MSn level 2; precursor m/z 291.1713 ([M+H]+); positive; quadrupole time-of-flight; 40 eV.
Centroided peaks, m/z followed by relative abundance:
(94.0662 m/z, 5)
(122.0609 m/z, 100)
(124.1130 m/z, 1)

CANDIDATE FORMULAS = C16H22N2O3 (+3.4 ppm), C14H24F2N2S (+4.1 ppm), C14H19FN6 (-5.2 ppm), C10H23N6O2P (+6.9 ppm); 16 CHNOPSFCl formulas within 10 ppm
FORMULA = C16H22N2O3
PRECURSOR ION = C16H23N2O3+
FRAGMENTS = 122.0609 C7H8NO+, 94.0662 C6H8N+
SMILES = Cc1ccc(C(=O)N2C(C(=O)O)CC3CCCCC32)n1C
